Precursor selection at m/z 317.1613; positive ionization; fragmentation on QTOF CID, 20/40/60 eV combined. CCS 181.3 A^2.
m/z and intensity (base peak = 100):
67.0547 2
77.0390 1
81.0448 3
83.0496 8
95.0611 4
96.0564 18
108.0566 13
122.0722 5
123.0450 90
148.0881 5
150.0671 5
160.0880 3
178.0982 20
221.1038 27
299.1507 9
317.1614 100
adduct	[M+H]+
neutral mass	316.1535
fragments	221.1038 C10H13N4O2+, 178.0982 C9H12N3O+, 123.0450 C7H7O2+
formula	C16H20N4O3
rdbe	9
smiles	Cc1cc(C)c(C(=O)NC2CCOCC2Nc2ccncn2)o1
